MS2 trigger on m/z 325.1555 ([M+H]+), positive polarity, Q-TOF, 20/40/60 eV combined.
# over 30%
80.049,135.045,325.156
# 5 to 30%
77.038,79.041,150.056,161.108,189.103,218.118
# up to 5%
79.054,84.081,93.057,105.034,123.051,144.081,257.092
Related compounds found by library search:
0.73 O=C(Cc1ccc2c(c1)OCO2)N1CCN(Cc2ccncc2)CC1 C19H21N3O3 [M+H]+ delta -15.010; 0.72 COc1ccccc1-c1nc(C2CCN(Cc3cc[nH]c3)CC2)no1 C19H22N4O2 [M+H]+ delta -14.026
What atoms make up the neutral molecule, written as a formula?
C19H20N2O3
Which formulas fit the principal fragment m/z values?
161.108 C10H13N2+; 135.045 C8H7O2+; 80.049 C5H6N+
Diagnostic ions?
135.045 = methylenedioxybenzyl or methoxybenzoyl, 77.038 = phenyl
Notes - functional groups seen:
amide; benzene ring; pyridine
Give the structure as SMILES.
O=C(c1ccncc1)N(Cc1ccc2c(c1)OCO2)C1CCCC1
